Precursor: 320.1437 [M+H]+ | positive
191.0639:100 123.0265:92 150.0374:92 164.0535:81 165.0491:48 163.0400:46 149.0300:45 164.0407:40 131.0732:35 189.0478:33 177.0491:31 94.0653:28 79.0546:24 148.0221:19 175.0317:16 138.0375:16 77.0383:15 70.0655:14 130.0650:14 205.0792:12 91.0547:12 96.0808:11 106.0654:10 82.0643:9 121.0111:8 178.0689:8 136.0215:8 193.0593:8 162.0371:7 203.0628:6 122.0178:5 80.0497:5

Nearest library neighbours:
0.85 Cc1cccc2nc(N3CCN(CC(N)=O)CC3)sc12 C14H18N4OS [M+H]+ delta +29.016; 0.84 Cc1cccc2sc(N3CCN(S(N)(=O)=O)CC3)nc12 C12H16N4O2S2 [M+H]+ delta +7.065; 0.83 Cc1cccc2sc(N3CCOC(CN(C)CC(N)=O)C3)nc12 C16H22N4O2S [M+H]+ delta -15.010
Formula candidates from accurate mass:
C16H21N3O2S (+3.1 ppm), C11H22ClN7S (+5.7 ppm), C18H19F2NO2 (-6.1 ppm), C9H24ClFN5O2P (+7.5 ppm), C9H18FN9OS (+7.9 ppm); 43 CHNOPSFCl formulas within 10 ppm
Q: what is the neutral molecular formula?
C16H21N3O2S
What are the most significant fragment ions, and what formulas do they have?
191.0639 C10H11N2S+, 165.0491 C8H9N2S+, 150.0374 C8H8NS+
Proposed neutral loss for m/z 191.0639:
C6H11NO2
Molecular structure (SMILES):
C(CN1CCN(c2nc3cccc(C)c3s2)C(C)C1)C(=O)O
Which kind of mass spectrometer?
Bruker timsTOF Pro 2
Collision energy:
60 eV
Collision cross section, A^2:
177.5
